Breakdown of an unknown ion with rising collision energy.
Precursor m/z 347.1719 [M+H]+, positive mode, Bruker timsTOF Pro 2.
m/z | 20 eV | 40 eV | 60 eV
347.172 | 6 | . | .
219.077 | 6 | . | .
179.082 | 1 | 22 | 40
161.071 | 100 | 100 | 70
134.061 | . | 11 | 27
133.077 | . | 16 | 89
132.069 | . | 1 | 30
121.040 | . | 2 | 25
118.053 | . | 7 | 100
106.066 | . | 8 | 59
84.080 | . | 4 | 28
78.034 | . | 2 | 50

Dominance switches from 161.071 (C9H9N2O+) to 118.053 (C7H6N2+) across the collision energy range.
Top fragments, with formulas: 179.082 C9H11N2O2+, 161.071 C9H9N2O+, 134.061 C8H8NO+, 133.077 C8H9N2+, 132.069 C8H8N2+, 121.040 C6H5N2O+, 118.053 C7H6N2+, 106.066 C7H8N+
So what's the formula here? C17H22N4O4
Assigned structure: C1CCCC(NC(=O)COC(=O)c2ccc(NC3CC3)nc2)C(=O)N1
